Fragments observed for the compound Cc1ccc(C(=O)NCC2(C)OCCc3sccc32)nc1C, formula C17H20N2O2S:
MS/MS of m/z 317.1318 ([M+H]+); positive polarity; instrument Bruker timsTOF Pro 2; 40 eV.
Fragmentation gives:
strong (>30%): 106.0663 149.0429
medium (5-30%): 77.0398 79.0553 111.0272 125.0427 134.0192 134.0609
